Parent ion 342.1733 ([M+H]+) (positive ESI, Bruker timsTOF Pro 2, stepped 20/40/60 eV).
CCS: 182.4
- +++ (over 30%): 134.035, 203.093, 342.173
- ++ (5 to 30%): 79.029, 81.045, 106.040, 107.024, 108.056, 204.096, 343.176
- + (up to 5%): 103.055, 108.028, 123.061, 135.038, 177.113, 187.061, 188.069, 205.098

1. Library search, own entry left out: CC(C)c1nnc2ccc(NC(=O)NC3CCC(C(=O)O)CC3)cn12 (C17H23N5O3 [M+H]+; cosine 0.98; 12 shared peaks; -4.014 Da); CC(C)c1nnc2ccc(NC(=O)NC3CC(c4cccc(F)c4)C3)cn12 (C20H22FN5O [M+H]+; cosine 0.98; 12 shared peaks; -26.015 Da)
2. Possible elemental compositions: C18H20FN5O (+2.4 ppm), C21H19N5 (+5.8 ppm), C9H24ClN9O3 (-8.9 ppm); 37 CHNOPSFCl formulas within 10 ppm
3. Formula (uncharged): C18H20FN5O
4. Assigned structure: CC(C)c1nnc2ccc(NC(=O)NCCc3cccc(F)c3)cn12
5. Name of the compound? 1-[2-(3-fluorophenyl)ethyl]-3-[3-(propan-2-yl)-[1,2,4]triazolo[4,3-a]pyridin-6-yl]urea
